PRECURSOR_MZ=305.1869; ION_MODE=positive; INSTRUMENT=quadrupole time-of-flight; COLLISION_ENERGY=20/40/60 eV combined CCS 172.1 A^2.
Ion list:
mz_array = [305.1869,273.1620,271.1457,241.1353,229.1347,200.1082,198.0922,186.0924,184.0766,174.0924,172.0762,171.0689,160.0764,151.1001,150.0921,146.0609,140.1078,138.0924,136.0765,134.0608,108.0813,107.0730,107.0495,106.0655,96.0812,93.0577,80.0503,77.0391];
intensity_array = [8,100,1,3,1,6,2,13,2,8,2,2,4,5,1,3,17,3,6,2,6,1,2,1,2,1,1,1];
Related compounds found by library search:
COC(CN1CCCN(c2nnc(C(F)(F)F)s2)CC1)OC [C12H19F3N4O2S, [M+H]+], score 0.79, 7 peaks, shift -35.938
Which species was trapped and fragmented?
[M+H]+
Possible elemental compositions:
C15H29O4P (-2.4 ppm), C17H24N2O3 (+3.1 ppm), C17H24F4 (-5.9 ppm), C17H27ClF2 (+8.8 ppm); 16 CHNOPSFCl formulas within 10 ppm
Formula:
C17H24N2O3
Losses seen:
CH4O (methanol) to 273.1620
Compound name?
2-[1-(2,2-dimethoxyethyl)piperidin-4-yl]-7-methyl-1,3-benzoxazole
SMILES:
C1CC(c2nc3cccc(C)c3o2)CCN1CC(OC)OC
